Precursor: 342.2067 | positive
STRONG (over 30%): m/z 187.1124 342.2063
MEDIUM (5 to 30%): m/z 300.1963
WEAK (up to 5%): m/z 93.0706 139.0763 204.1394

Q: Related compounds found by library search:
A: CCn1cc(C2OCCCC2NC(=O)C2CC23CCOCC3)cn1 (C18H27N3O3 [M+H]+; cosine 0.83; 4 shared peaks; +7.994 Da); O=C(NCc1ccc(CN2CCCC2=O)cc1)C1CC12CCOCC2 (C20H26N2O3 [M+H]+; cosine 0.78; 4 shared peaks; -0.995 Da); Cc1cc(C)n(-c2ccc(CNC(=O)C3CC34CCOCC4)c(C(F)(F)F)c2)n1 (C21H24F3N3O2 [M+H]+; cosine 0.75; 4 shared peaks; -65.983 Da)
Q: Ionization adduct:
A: [M+H-NH3]+
Q: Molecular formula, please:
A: C21H30N2O3
Q: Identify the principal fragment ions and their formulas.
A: 300.1963 C19H26NO2+, 204.1394 C13H18NO+, 187.1124 C13H15O+, 139.0763 C8H11O2+
Q: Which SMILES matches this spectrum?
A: NC(=O)CC(NC(=O)c1ccc(C2CCCCC2)cc1)C1CCOCC1
Q: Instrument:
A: Bruker timsTOF Pro 2
Q: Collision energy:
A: 20 eV
Q: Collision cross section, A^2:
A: 190.1
